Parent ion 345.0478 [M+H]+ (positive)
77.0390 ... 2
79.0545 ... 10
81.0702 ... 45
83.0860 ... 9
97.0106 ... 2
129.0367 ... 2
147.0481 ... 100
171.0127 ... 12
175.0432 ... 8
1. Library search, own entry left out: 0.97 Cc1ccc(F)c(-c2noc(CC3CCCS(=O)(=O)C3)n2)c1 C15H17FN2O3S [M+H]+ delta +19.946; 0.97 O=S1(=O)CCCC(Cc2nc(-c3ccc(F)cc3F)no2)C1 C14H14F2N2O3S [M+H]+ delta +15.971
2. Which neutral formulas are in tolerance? C14H14ClFN2O3S (+2.2 ppm), C25H9Cl (+3.6 ppm), C10H15F6O2PS (-8.5 ppm); 136 CHNOPSFCl formulas within 10 ppm
3. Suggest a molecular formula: C14H14ClFN2O3S
4. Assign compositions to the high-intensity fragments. 171.0127 C7H5ClFN2+, 147.0481 C6H11O2S+, 83.0860 C6H11+, 81.0702 C6H9+
5. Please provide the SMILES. O=S1(=O)CCCC(Cc2nc(-c3ccc(Cl)cc3F)no2)C1
6. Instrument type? Bruker timsTOF Pro 2
7. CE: 40 eV
8. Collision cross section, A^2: 171.4
